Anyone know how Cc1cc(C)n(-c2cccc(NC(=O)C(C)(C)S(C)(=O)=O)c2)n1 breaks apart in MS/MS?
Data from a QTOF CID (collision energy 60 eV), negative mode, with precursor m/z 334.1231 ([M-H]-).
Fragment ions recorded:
large, 30-100%:
106.009	78.985 [CH3O2S-]
medium, 5-30%:
121.033 [C4H9O2S-]	87.999	63.962 [O2S-]
small, 0-5%:
254.128 [C15H16N3O-]	224.083	184.089 [C11H10N3-]	170.059	105.000 [C3H5O2S-]	95.062 [C5H7N2-]
